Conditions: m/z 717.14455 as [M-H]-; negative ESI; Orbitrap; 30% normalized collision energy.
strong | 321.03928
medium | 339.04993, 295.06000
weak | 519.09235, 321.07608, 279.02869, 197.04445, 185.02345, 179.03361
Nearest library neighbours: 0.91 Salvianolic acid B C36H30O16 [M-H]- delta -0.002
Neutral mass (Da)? 718.1534
MolecularFormula: C36H30O16
The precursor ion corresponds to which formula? C36H29O16-
Functional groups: carboxylic acid; ester; phenol; benzene ring
Any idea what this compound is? Salvianolic acid E
Structural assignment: O=C(C=Cc1ccc(O)c(O)c1C(=Cc1ccc(O)c(O)c1)C(=O)OC(Cc1ccc(O)c(O)c1)C(=O)O)OC(Cc1ccc(O)c(O)c1)C(=O)O
Which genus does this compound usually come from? Salvia
